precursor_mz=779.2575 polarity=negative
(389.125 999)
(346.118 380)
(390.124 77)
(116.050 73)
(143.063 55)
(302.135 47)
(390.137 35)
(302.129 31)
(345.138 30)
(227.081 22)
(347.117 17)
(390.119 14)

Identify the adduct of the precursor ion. [2M-H]-
What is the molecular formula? C21H18N4O4
Major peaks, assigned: 389.125 C21H17N4O4-, 346.118 C20H16N3O3-, 116.050 C8H6N-
Output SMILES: NC(=O)c1cc(C(=O)N2Cc3ccccc3CC2C(=O)O)nn1-c1ccccc1
MS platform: Bruker timsTOF Pro 2
CE: 20/40/60 eV combined
CCS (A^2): 266.9
